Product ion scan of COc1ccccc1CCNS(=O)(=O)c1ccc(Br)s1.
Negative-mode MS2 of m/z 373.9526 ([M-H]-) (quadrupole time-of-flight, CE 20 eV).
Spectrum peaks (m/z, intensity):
ions = {294.025: 100, 373.952: 80, 78.918: 15, 80.980: 12, 64.970: 8, 160.906: 8}
